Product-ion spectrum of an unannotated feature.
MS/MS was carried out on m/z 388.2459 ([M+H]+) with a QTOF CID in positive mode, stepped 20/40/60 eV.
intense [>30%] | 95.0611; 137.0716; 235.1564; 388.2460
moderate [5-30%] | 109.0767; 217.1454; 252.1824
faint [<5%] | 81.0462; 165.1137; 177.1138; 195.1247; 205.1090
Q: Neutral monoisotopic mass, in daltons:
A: 387.2383
Q: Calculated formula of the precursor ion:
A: C19H30N7O2+
Q: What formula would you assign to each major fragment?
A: 235.1564 C12H19N4O+; 137.0716 C7H9N2O+; 95.0611 C5H7N2+
Q: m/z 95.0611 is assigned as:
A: C5H7N2+
Q: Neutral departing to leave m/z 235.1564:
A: C7H11N3O
Q: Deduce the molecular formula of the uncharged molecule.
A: C19H29N7O2
Q: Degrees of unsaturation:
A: 9
Q: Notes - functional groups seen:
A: amide, alcohol, aniline nitrogen, pyrrolidine, imidazole, pyrimidine
Q: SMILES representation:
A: CCN(C)c1cc(N2CC(O)CC2CNC(=O)CCc2nccn2C)ncn1
